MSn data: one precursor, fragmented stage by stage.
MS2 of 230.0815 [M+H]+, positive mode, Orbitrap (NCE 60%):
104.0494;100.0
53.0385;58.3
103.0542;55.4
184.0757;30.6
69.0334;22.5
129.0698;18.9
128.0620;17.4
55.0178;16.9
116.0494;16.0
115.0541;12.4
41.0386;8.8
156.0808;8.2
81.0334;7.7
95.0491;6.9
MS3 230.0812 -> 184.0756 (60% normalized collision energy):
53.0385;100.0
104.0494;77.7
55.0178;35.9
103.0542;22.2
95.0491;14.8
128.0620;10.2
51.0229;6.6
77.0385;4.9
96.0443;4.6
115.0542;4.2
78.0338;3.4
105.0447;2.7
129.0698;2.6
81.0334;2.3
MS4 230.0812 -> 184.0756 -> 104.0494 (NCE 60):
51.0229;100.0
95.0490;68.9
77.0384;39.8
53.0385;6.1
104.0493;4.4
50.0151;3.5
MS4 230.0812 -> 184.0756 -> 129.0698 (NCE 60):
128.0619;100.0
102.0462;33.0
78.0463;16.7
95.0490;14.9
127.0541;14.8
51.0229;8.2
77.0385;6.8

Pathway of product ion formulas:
C13H12NO3+ -(CH2O2)-> C12H10NO+ -(C2HNO)-> C10H9+
{"formula": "C13H11NO3", "smiles": "O=C(O)c1nc(-c2ccccc2)oc1C1CC1", "name": "5-CYCLOPROPYL-2-PHENYL-1,3-OXAZOLE-4-CARBOXYLIC ACID"}
